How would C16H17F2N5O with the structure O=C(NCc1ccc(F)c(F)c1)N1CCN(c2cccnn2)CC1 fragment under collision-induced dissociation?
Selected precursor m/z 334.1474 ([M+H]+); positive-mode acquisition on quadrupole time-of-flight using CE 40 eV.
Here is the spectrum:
- +++ (30-100%): 122.072,148.087,165.114
- ++ (5-30%): 95.061,96.056,120.056,127.036,149.087,163.062,191.093
- + (0-5%): 70.066,135.067,148.051,165.077
CCS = 164.7
